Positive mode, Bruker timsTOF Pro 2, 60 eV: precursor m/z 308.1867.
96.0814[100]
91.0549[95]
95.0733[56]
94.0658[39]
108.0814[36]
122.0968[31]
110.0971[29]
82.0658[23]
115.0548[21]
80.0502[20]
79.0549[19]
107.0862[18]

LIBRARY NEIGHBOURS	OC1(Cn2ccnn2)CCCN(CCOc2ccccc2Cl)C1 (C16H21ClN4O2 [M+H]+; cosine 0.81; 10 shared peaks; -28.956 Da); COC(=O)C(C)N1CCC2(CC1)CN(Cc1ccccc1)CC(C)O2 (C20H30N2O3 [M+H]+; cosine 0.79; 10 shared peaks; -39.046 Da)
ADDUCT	[M+H]+
NEUTRAL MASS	307.1784
FORMULA	C17H25NO4
FRAGMENTS	122.0968 C8H12N+, 110.0971 C7H12N+, 108.0814 C7H10N+, 96.0814 C6H10N+, 95.0733 C6H9N+, 94.0658 C6H8N+, 91.0549 C7H7+, 82.0658 C5H8N+
SMILES	C1CCC(COC)(C(=O)O)CN1CCOc1cccc(C)c1
